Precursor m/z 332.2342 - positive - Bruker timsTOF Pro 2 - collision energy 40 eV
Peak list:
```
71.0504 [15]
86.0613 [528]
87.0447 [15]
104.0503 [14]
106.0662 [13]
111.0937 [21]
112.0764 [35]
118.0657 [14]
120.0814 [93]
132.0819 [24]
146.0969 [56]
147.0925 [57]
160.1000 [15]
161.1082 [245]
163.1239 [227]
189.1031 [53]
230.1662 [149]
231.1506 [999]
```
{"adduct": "[M+H]+", "formula": "C19H29N3O2", "groups": "amide, aniline nitrogen, benzene ring, piperazine", "name": "2,2-dimethyl-N-[4-oxo-4-(4-phenylpiperazin-1-yl)butyl]propanamide", "smiles": "CC(C)(C)C(=O)NCCCC(=O)N1CCN(c2ccccc2)CC1"}
